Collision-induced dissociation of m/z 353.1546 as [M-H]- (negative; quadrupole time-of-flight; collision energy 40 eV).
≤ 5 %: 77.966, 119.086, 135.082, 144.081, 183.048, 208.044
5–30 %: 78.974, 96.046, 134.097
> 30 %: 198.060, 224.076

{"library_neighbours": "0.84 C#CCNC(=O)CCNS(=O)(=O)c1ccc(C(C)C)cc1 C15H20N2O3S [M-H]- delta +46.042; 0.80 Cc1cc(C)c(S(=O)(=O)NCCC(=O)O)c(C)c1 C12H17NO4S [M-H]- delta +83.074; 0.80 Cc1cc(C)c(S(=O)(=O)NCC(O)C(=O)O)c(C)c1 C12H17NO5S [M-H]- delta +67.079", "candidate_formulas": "C17H23F5O2 (+0.2 ppm), C17H26N2O4S (+1.5 ppm), C15H28FO6P (+3.2 ppm); 61 CHNOPSFCl formulas within 10 ppm", "formula": "C17H26N2O4S", "fragments": "224.076 C11H14NO2S-, 198.060 C9H12NO2S-, 183.048 C9H11O2S-, 96.046 C5H6NO-, 78.974 HNO2S-", "smiles": "N(CCC(=O)NC1CC1OCC)S(=O)(=O)c1c(C)cc(C)cc1C"}
